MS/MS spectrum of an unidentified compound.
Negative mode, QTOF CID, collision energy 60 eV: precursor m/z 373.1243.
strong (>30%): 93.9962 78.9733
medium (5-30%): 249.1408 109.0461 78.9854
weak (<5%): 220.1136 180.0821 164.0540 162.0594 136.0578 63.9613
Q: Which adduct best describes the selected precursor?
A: [M+HCOO]-
Q: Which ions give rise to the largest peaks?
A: 249.1408 C14H18FN2O-, 109.0461 C7H6F-, 93.9962 CH4NO2S-, 78.9854 CH3O2S-, 78.9733 HNO2S-
Q: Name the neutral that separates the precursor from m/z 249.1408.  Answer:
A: C2H4O4S
Q: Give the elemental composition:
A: C15H21FN2O3S
Q: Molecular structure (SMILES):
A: Cc1ccc(CNC(=O)C2CCN(S(C)(=O)=O)CC2)cc1F
